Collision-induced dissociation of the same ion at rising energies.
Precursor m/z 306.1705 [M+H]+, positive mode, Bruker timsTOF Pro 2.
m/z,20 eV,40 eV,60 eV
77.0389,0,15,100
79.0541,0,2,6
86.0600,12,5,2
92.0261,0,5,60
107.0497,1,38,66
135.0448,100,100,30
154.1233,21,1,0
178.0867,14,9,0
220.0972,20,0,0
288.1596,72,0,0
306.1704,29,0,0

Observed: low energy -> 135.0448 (C8H7O2+) base peak; high energy -> 77.0389 (C6H5+) base peak.
Neutral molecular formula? C17H23NO4. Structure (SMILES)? C(=O)(c1cccc(OC)c1)N1CCOCC1C1CCCC1O. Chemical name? 2-[4-(3-methoxybenzoyl)morpholin-3-yl]cyclopentan-1-ol.
